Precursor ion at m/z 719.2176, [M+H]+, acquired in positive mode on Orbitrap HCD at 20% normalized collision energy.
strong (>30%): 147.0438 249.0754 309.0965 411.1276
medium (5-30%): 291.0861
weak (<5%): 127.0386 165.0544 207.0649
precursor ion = C34H39O17+
formula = C34H38O17
class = Organic oxygen compounds / Organooxygen compounds
smiles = COc1cc(-c2c(C)cc(OC3OC(CO)C(O)C(O)C3O)cc2OC2OC(CO)C(O)C(O)C2OC(=O)C=Cc2ccc(O)cc2)oc(=O)c1
name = Aloenin B
